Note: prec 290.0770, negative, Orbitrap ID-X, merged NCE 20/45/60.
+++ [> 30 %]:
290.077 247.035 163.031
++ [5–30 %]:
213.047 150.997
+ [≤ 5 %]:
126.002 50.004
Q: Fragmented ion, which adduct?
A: [M-H]-
Q: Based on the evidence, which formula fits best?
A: C14H14FN3OS
Q: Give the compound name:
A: 3-FLUORO-N-{5-METHYL-4H,5H,6H,7H-[1,3]THIAZOLO[5,4-C]PYRIDIN-2-YL}BENZAMIDE
Q: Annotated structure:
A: CN1CCc2nc(NC(=O)c3cccc(F)c3)sc2C1
